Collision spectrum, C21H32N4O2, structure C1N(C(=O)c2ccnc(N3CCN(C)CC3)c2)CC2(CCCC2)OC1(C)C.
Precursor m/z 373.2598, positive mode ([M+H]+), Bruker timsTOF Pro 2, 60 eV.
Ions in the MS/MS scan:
**MEDIUM** 218.1295 [C12H16N3O+] 119.0610 [C7H7N2+] 147.0918 [C9H11N2+]
**LARGE** 121.0764 [C7H9N2+] 149.0713 [C8H9N2O+] 120.0687 [C7H8N2+] 316.2027 [C18H26N3O2+] 176.0827 [C9H10N3O+]
Ion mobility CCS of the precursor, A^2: 201.5
